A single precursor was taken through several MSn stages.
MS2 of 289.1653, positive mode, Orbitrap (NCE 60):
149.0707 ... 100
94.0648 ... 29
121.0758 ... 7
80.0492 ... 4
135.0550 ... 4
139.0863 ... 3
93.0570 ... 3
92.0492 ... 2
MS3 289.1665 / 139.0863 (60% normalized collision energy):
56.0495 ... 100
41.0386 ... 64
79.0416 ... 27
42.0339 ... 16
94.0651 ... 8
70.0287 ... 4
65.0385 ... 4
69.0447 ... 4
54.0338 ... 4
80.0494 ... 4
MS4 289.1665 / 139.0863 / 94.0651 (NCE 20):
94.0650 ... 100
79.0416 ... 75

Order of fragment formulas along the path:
C15H21N4O2+, minus C8H10N2O gives C7H11N2O+, minus CH3NO gives C6H8N+
adduct: [M+H]+
formula: C15H20N4O2
smiles: CN(C)c1ccc(C(=O)N2CCN(C3CC3)C(=O)C2)cn1
